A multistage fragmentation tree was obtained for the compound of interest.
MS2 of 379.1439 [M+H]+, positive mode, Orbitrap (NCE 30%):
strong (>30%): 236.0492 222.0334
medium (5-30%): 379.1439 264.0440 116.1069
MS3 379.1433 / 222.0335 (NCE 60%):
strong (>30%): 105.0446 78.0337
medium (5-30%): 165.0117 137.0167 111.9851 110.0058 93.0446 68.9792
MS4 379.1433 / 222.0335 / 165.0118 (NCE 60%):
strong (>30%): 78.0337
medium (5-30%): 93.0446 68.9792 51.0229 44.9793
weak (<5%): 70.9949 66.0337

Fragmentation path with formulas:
C17H23N4O4S+, minus C8H15NO2 gives C9H8N3O2S+, minus C2H3NO gives C7H5N2OS+
Which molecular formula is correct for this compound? C17H22N4O4S. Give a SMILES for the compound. CC1CN(C(=O)CSc2ccnc3c2c(=O)n(C)c(=O)n3C)CC(C)O1.
